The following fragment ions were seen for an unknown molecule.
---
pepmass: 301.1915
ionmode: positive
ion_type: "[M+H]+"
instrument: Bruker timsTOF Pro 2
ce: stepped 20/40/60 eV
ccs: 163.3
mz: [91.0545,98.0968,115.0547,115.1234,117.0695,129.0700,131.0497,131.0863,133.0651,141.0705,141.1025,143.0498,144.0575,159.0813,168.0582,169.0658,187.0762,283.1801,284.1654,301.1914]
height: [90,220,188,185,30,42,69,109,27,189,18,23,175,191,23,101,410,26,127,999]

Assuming [M+H]+, what neutral mass results? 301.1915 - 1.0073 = 300.1842 Da.
Mass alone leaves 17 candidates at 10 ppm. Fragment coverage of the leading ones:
C9H26FN6O2P +1.1 ppm, 74%
C18H24N2O2 +1.5 ppm, 99%
C8H22F2N8O2 +2.8 ppm, 76%
C18H24N2O2 (+1.5 ppm, RDBE 8) gives the best fit to the product ions.
Fragment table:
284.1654 C18H22NO2+, loss of ammonia (H3N)
187.0762 C12H11O2+, loss of C6H14N2
159.0813 C11H11O+, loss of C7H14N2O
144.0575 C10H8O+, loss of C8H17N2O
141.0705 C11H9+, loss of C7H16N2O2
131.0863 C10H11+, loss of C8H14N2O2
115.1234 C6H15N2+, loss of C12H10O2
115.0547 C9H7+, loss of C9H18N2O2
98.0968 C6H12N+, loss of C12H13NO2
Fragment-to-structure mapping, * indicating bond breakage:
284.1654 *CC1CCCN(C(=O)C2CC23CCOc2ccccc23)C1
187.0762 *C(=O)C1CC12CCOc1ccccc12
159.0813 *C1CC12CCOc1ccccc12
144.0575 *CC1(*)CCOc2ccccc21
Assigned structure C1CCC(CN)CN1C(=O)C1CC12CCOc1ccccc12; molecular formula C18H24N2O2.
The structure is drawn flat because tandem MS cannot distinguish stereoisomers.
